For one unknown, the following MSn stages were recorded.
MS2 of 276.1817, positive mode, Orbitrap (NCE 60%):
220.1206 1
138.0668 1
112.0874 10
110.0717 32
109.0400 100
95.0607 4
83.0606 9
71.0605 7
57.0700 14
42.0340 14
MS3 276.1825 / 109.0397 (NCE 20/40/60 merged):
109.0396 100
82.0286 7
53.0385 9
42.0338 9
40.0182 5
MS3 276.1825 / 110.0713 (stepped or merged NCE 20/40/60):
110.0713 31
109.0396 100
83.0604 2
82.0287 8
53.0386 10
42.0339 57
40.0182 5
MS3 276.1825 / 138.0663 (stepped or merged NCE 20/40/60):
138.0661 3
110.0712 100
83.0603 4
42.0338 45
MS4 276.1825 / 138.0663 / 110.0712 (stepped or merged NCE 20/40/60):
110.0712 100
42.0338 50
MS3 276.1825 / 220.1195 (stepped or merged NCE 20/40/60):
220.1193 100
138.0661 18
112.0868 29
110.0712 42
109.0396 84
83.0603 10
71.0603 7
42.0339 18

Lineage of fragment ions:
C14H22N5O+, minus C9H17N3 gives C5H5N2O+
C14H22N5O+, minus C9H14N2O gives C5H8N3+
C14H22N5O+, minus C8H14N2 gives C6H8N3O+, minus CO gives C5H8N3+
C14H22N5O+, minus C4H8 gives C10H14N5O+
ADDUCT: [M+H]+
FORMULA: C14H21N5O
SMILES: Cc1c(C(=O)N(C)c2cnn(C)c2)cnn1CC(C)C
